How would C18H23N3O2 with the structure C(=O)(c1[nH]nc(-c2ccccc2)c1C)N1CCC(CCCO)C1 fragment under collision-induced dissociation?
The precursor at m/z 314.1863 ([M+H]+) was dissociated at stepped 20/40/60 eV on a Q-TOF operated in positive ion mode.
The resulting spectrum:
tall: 185.071, 314.186. medium: 103.055, 128.062, 130.065, 130.123. short: 77.039, 104.052, 112.113, 127.054, 129.070, 140.050.
Ion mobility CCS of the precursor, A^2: 180.6
